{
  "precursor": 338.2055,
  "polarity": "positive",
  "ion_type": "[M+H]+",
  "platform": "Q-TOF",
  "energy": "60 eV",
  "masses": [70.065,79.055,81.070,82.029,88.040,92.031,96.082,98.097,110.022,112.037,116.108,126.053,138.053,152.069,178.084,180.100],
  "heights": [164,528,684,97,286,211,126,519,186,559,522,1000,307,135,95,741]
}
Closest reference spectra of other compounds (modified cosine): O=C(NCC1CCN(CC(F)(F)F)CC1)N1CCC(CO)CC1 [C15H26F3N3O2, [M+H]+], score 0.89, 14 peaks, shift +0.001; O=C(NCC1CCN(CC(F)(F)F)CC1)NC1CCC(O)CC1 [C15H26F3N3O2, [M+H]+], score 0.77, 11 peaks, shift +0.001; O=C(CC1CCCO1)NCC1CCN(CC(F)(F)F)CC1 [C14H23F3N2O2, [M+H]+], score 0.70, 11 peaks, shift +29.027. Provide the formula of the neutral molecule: C15H26F3N3O2. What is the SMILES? C1(CO)CCCN(C(=O)NCC2CCN(CC(F)(F)F)CC2)C1.
